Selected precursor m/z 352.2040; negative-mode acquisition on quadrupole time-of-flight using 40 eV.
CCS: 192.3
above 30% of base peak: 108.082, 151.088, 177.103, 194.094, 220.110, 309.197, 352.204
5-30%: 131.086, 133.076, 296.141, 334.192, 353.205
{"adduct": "[M-H]-", "neutral_mass": "353.2103", "candidate_formulas": "C19H32NO3P (-2.0 ppm), C12H29FN7O2P (+2.4 ppm), C21H27N3O2 (+2.7 ppm), C18H31ClF3N (+4.4 ppm), C13H32ClN7S (-4.4 ppm); 30 CHNOPSFCl formulas within 10 ppm", "formula": "C21H27N3O2", "groups": "amide; benzene ring; pyrrolidine", "smiles": "CCc1c(C(=O)N2C(C)CC(c3ccccc3)C2C)[nH]c(C)c1C(N)=O", "name": "5-(2,5-dimethyl-3-phenylpyrrolidine-1-carbonyl)-4-ethyl-2-methyl-1H-pyrrole-3-carboxamide"}
